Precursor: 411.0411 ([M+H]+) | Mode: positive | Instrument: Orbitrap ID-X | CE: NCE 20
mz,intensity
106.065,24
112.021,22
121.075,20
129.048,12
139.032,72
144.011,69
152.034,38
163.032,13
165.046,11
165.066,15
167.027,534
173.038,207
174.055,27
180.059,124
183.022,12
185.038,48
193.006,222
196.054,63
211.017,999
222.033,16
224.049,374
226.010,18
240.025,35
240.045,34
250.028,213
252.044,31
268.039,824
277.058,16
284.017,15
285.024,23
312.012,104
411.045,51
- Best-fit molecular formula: C15H14N4O6S2
- Structural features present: carboxylic acid; amide; lactam; aniline nitrogen; thioether; thiazole
- Annotated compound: ceftibuten
- Structural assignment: Nc1nc(C(=CCC(=O)O)C(=O)NC2C(=O)N3C(C(=O)O)=CCSC23)cs1
